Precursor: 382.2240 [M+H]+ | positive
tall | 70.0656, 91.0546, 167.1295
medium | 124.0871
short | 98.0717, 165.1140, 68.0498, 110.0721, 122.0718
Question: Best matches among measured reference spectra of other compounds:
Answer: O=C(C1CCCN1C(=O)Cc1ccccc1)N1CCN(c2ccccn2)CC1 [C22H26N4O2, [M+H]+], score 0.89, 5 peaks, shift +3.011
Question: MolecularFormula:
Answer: C21H27N5O2
Question: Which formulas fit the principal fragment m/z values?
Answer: 167.1295 C8H15N4+, 165.1140 C8H13N4+, 124.0871 C6H10N3+, 98.0717 C4H8N3+, 91.0546 C7H7+, 70.0656 C4H8N+
Question: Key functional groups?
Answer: amide; benzene ring; piperazine; pyrrolidine; imidazole
Question: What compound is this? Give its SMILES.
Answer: Cn1ccnc1N1CCN(C(=O)C2CCCN2C(=O)Cc2ccccc2)CC1
Question: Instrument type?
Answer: Bruker timsTOF Pro 2
Question: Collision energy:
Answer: 60 eV
Question: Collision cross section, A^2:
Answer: 185.8
